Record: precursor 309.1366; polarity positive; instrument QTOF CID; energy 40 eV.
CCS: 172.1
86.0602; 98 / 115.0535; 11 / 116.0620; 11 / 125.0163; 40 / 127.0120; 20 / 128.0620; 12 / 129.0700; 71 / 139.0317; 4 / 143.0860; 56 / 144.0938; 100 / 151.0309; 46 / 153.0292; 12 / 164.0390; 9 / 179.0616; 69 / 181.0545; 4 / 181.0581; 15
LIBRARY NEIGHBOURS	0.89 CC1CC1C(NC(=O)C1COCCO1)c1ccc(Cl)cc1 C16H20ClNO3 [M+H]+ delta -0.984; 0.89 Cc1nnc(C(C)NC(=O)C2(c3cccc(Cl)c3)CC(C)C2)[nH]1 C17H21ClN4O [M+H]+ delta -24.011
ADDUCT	[M+H]+
CANDIDATE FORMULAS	C16H21ClN2O2 (+0.5 ppm), C12H22FN2O4P (-2.6 ppm), C14H20N4O2S (-4.5 ppm), C8H18FN8O2P (+6.1 ppm); 35 CHNOPSFCl formulas within 10 ppm
FORMULA	C16H21ClN2O2
DIAGNOSTIC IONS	125.0163 = chlorobenzyl
SMILES	CC1CC1C(NC(=O)C1CNCCO1)c1ccc(Cl)cc1
